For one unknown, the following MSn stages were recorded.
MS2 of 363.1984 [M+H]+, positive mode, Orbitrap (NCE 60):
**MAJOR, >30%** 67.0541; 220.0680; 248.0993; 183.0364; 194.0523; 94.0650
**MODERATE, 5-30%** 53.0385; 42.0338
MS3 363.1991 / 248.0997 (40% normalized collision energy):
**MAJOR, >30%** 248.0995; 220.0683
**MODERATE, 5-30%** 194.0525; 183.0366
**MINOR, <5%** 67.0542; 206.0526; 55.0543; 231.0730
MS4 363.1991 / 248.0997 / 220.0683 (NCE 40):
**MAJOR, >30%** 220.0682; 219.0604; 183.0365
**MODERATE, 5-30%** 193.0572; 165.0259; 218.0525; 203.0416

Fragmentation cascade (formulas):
C19H25F2N4O+, minus C6H13NO gives C13H12F2N3+, minus C2H4 gives C11H8F2N3+
formula: C19H24F2N4O
smiles: CCCC(C)NC(=O)C1CCCN(c2cnc3cc(F)c(F)cc3n2)C1
